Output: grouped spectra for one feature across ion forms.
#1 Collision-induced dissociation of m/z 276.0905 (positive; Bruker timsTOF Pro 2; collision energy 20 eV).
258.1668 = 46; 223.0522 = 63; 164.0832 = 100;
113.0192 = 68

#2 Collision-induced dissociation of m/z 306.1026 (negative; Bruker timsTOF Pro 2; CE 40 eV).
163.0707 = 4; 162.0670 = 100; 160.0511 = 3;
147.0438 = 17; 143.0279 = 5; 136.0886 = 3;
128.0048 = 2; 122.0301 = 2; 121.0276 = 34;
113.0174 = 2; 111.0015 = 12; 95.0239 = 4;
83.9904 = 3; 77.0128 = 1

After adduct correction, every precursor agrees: 307.1094 from 276.0905 as [M+H-CH3OH]+; 307.1099 from 306.1026 as [M-H]-.
Top-ranked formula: C13H17N5O2S. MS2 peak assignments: from the [M+H-CH3OH]+ precursor, 223.0522 C8H9N5OS+; 164.0832 C8H10N3O+. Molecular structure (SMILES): COCc1csc(NC(=O)Nc2cc(C3CC3C)n[nH]2)n1.
